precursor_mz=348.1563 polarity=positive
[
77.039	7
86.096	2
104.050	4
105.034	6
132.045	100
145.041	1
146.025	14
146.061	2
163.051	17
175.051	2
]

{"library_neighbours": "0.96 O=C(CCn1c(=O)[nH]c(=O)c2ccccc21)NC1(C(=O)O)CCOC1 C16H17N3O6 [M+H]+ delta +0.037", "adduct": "[M+H]+", "candidate_formulas": "C17H21N3O5 (+2.6 ppm), C15H26FN3OS2 (-3.2 ppm), C17H24ClF2NO2 (+7.7 ppm); 59 CHNOPSFCl formulas within 10 ppm", "formula": "C17H21N3O5", "diagnostic_ions": "77.039 = phenyl", "groups": "carboxylic acid; amide; benzene ring; pyrimidine", "smiles": "C(CCC)C(NC(=O)CCn1c(=O)[nH]c(=O)c2ccccc21)C(=O)O", "instrument": "Bruker timsTOF Pro 2", "collision_energy": "60 eV", "ccs": "186.3"}
